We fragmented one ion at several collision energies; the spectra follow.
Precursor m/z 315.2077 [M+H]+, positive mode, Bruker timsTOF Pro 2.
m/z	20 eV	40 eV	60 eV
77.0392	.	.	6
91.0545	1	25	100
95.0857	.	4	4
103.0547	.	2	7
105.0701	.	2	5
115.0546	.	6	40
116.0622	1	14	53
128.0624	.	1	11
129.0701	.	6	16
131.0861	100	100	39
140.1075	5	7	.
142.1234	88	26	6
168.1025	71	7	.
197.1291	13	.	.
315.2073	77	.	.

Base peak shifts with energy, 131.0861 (C10H11+) first, then 91.0545 (C7H7+) at the top of the ramp.
Molecular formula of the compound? C19H26N2O2. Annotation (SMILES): O=C(NCc1ccc(C2CC2)cc1)N1CCC(C2CCOC2)C1.
